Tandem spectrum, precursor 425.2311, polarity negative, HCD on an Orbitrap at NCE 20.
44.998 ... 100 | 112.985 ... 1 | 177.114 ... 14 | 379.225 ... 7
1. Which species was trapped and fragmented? [M+HCOO]-
2. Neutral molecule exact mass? 380.2325
3. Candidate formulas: C21H28N6O (+1.2 ppm), C20H33ClN4O (-3.7 ppm), C20H32N2O5 (+4.7 ppm); 22 CHNOPSFCl formulas within 5 ppm
4. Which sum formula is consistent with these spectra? C21H28N6O
5. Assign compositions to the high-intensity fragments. 379.225 C21H27N6O-; 177.114 C9H13N4-
6. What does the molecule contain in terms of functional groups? aniline nitrogen; urea; benzene ring; piperidine; piperazine; pyrimidine
7. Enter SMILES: Cc1nccc(N2CCN(C(=O)NC3CCCN(c4ccccc4)C3)CC2)n1
